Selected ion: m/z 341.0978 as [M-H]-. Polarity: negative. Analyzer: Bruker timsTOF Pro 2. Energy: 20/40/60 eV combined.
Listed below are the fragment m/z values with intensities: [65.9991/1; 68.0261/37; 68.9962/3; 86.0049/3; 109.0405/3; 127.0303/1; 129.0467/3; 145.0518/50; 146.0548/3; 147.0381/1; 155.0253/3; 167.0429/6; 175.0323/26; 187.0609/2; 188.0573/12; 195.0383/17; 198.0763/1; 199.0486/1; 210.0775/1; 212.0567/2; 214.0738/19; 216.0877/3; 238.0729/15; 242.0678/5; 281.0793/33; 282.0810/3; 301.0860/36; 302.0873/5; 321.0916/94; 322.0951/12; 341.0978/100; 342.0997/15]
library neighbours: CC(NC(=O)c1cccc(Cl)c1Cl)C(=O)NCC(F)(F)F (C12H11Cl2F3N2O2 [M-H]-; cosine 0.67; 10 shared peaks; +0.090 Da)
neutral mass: 342.1052
formula: C13H13F3N6O2
precursor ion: C13H12F3N6O2-
neutral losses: FH (hydrogen fluoride) to 321.0916
smiles: CC(NC(=O)c1ccnc(-n2cncn2)c1)C(=O)NCC(F)(F)F
